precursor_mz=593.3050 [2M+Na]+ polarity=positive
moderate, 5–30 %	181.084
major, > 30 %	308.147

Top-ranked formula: C14H23NO5. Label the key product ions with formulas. 308.147 C14H23NNaO5+. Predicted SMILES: C(C(=O)O)C1COCCN1C(=O)CCC1CCC(C)O1. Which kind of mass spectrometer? Bruker timsTOF Pro 2. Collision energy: stepped 20/40/60 eV. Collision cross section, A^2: 227.8.
